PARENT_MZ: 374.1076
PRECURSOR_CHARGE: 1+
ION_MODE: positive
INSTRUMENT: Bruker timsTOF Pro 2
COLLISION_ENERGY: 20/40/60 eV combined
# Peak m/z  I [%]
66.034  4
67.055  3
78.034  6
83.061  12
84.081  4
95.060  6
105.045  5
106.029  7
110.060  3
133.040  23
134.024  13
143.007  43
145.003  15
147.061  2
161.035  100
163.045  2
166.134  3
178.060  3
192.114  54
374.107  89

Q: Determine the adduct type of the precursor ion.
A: [M+H]+
Q: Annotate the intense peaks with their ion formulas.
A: 192.114 C10H14N3O+; 161.035 C8H5N2O2+; 143.007 C7H5ClF+; 105.045 C6H5N2+; 78.034 C5H4N+
Q: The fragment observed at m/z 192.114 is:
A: C10H14N3O+
Q: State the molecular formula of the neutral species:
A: C19H17ClFN3O2
Q: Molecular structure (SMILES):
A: n1oc2ncc(C(=O)N3CCCC3Cc3c(F)cccc3Cl)cc2c1C
Q: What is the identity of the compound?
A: 2-[(2-chloro-6-fluorophenyl)methyl]-1-{3-methyl-[1,2]oxazolo[5,4-b]pyridine-5-carbonyl}pyrrolidine
